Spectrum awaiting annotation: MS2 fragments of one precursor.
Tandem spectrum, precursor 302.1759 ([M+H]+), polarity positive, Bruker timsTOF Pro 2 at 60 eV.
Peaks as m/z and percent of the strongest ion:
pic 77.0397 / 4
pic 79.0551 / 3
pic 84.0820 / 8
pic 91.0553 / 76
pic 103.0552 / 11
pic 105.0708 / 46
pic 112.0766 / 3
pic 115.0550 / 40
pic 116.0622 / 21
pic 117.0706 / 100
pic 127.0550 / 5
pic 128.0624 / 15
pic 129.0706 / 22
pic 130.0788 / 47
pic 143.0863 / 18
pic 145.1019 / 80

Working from [M+H]+: M = 302.1759 - 1.0073 = 301.1686 Da.
Only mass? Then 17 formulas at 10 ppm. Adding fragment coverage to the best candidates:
C18H23NO3 +2.8 ppm, 100%
C16H20FN5 -5.5 ppm, 99%
C12H24N5O2P +6.2 ppm, 83%
A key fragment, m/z 112.0766, matches C6H10NO+ derived from C18H23NO3 and has no counterpart in C16H20FN5.
On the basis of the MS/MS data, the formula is C18H23NO3 (+2.8 ppm; 8 rings and double bonds).
Identify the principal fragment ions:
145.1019 C11H13+, loss of C7H11NO3
143.0863 C11H11+, loss of C7H13NO3
130.0788 C10H10+, loss of C8H14NO3
129.0706 C10H9+, loss of C8H15NO3
117.0706 C9H9+, loss of C9H15NO3
116.0622 C9H8+, loss of C9H16NO3
115.0550 C9H7+, loss of C9H17NO3
105.0708 C8H9+, loss of C10H15NO3
91.0553 C7H7+, loss of C11H17NO3; benzyl/tropylium
Portions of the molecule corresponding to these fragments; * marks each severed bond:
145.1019 *C1(C)CCCc2ccccc21
143.0863 *C1(C)CCCc2ccccc21
130.0788 *C1(*)CCCc2ccccc21
129.0706 *C1(*)CCCc2ccccc21
This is 1-(1-methyl-1,2,3,4-tetrahydronaphthalene-1-carbonyl)piperidine-4-carboxylic acid (C18H23NO3): CC1(C(=O)N2CCC(C(=O)O)CC2)CCCc2ccccc21
